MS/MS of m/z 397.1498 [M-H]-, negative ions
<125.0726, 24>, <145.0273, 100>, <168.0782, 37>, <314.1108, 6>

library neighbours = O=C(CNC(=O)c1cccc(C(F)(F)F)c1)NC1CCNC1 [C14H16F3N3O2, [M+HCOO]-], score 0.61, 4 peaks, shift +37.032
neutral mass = 398.1566
formula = C18H21F3N4O3
fragments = 168.0782 C7H10N3O2-; 145.0273 C7H4F3-; 125.0726 C6H9N2O-
rdbe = 9
smiles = O=C(CN1CCN(C(=O)c2ccccc2C(F)(F)F)CC1)NC(=O)NC1CC1
instrument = Bruker timsTOF Pro 2
collision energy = 40 eV
ccs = 190.5
